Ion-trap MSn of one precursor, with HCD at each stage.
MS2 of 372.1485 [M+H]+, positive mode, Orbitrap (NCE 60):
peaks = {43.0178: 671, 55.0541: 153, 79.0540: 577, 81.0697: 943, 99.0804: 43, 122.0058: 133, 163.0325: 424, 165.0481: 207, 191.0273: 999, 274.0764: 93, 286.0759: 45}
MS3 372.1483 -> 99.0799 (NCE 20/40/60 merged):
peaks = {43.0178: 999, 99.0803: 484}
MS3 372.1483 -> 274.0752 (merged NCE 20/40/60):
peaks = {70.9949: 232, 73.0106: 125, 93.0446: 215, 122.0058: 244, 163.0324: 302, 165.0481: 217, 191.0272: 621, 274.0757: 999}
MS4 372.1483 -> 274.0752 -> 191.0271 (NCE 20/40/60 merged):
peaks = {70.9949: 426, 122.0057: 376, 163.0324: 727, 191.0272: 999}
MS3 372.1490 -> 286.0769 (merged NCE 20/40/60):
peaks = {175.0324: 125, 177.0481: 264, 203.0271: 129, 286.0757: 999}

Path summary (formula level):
C18H22N5O2S+ -(C12H11N5OS)-> C6H11O+
C18H22N5O2S+ -(C6H10O)-> C12H12N5OS+ -(C3H5N3)-> C9H7N2OS+
C18H22N5O2S+ -(C5H10O)-> C13H12N5OS+
Which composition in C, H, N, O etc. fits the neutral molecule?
C18H21N5O2S
Structure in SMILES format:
Cc1nc(-n2cccc2)sc1C(=O)Nc1cnn(CC2CCCCO2)c1
